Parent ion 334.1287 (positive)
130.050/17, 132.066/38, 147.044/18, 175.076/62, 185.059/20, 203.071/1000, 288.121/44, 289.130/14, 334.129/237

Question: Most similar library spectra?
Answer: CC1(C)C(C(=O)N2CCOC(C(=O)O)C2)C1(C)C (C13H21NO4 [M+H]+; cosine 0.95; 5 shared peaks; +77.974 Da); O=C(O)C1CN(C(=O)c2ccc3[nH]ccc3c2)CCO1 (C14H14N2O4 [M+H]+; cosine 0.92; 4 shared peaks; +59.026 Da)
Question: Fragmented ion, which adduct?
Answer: [M+H]+
Question: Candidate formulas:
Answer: C17H19NO6 (+0.6 ppm), C18H23NOS2 (-2.0 ppm), C10H24FN3O4S2 (+6.6 ppm), C21H19NOS (+8.1 ppm); 59 CHNOPSFCl formulas within 10 ppm
Question: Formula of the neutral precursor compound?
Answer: C17H19NO6
Question: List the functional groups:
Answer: carboxylic acid; amide; benzene ring; morpholine
Question: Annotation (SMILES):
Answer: O=C(O)C1CN(C(=O)C2CC2c2ccc3c(c2)OCCO3)CCO1
Question: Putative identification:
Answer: 4-[2-(2,3-dihydro-1,4-benzodioxin-6-yl)cyclopropanecarbonyl]morpholine-2-carboxylic acid
Question: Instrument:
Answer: Bruker timsTOF Pro 2
Question: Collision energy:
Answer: 20 eV
Question: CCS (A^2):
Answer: 177.0
